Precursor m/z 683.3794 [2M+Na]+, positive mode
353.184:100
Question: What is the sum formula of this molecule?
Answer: C19H26N2O3
Question: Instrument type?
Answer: Bruker timsTOF Pro 2
Question: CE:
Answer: 40 eV
Question: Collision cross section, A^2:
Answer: 252.9
